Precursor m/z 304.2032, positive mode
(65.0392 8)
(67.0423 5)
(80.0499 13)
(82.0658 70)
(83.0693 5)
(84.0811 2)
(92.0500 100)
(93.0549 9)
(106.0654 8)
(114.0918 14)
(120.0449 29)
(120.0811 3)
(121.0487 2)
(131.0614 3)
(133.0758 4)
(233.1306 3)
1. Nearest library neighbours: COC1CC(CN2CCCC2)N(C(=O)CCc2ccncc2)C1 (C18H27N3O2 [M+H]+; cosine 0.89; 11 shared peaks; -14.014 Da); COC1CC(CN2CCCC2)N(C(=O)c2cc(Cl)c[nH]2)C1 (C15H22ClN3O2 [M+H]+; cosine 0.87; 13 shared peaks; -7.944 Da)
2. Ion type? [M+H]+
3. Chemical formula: C17H25N3O2
4. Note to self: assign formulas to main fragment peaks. 120.0449 C7H6NO+, 114.0918 C6H12NO+, 92.0500 C6H6N+, 82.0658 C5H8N+, 80.0499 C5H6N+
5. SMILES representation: COC1CC(CN2CCCC2)N(C(=O)Cc2cccnc2)C1
6. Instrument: Bruker timsTOF Pro 2
7. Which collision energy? 60 eV
